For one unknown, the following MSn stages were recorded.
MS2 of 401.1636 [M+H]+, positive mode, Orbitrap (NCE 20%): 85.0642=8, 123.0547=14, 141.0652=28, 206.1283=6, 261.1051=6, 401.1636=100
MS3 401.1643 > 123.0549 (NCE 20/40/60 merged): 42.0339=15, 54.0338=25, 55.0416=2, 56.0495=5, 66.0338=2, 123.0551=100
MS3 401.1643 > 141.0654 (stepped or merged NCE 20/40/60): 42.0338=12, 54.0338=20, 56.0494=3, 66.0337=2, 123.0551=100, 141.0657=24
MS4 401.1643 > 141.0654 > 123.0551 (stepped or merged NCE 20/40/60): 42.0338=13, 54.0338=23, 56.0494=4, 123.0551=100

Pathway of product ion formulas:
C20H25N4O3S+ -(C14H18N2O2S)-> C6H7N2O+
Question: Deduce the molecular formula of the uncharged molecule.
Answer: C20H24N4O3S
Question: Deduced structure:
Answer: C1CCC(CN(C(=O)c2cc(C)n(C)n2)c2nc3c(OC)ccc(C)c3s2)O1
